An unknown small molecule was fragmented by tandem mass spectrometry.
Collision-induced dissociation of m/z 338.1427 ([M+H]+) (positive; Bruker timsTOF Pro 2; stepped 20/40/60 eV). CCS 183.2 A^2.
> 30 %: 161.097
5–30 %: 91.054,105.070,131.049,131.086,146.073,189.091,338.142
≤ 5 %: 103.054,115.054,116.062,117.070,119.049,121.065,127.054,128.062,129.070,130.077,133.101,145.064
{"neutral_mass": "337.1348", "precursor_ion": "C17H24NO4S+", "formula": "C17H23NO4S", "smiles": "COc1cc(C2(C(=O)NCC3CCS(=O)(=O)C3)CC2)ccc1C"}
